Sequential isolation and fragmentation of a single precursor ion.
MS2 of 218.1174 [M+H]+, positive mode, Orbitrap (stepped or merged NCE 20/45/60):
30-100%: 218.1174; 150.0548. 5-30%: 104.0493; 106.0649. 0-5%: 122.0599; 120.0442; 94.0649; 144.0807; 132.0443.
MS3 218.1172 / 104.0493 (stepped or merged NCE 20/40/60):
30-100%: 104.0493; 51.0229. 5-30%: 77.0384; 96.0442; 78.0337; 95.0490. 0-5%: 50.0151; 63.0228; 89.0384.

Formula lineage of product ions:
C13H16NO2+, minus C6H10O2 gives C7H6N+
FORMULA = C13H15NO2
SMILES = O=C(O)C1(c2cccnc2)CC2(CCC2)C1
